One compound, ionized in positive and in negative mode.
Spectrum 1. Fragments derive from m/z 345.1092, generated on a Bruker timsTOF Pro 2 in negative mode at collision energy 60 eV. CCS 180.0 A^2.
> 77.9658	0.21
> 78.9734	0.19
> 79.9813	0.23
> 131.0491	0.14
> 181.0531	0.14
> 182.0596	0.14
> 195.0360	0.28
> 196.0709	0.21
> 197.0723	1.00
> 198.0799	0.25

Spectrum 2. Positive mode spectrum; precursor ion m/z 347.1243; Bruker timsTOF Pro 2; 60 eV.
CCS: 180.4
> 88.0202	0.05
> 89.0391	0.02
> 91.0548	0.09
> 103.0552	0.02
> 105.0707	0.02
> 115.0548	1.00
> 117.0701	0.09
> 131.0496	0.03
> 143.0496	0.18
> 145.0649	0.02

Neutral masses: 346.1165 from 345.1092 as [M-H]-; 346.1170 from 347.1243 as [M+H]+.
formula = C15H20F2N2O3S
fragments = from the [M+H]+ precursor, 143.0496 C10H7O+, 117.0701 C9H9+, 115.0548 C9H7+, 88.0202 C3H3FNO+
smiles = CCCN(CC(F)F)C(=O)c1cc2c(c(S(N)(=O)=O)c1)CCC2
